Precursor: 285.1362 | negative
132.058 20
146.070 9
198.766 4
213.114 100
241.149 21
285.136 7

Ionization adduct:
[M-H]-
What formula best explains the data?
C15H18N4O2
Key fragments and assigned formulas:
213.114 C12H13N4-
Structure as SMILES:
Cc1n[nH]c(C)c1C=Cc1ncc(C(=O)O)c(C(C)C)n1
Which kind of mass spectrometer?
Bruker timsTOF Pro 2
CE:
stepped 20/40/60 eV
CCS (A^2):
273.6
